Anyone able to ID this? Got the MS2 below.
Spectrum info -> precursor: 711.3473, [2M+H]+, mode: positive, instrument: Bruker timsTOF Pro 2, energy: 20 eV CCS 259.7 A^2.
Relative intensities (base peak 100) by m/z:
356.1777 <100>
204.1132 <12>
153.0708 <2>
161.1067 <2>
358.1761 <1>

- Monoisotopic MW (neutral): 355.1696
- What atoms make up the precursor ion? C40H45F2N6O4+
- Formula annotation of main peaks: 204.1132 C11H14N3O+
- Write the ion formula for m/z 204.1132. C11H14N3O+
- Chemical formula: C20H22FN3O2
- Count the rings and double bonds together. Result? 11
- Functional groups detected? methoxy, urea, benzene ring, indole, aryl fluoride
- Structure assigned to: 1-[1-(3-fluoro-4-methoxyphenyl)ethyl]-3-[2-(1H-indol-3-yl)ethyl]urea
- Which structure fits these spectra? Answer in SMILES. COc1ccc(C(C)NC(=O)NCCc2c[nH]c3ccccc23)cc1F
